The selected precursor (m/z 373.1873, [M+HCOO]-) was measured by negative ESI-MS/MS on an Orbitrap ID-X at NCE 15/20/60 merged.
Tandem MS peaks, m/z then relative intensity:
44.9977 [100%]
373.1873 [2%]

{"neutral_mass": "328.1899", "precursor_ion": "C19H25N4O4-", "formula": "C18H24N4O2", "rdbe": "9", "groups": "urea, pyridine, pyrazole", "smiles": "O=C(NCc1cnn2ccccc12)NC1CCOC2(CCCC2)C1"}
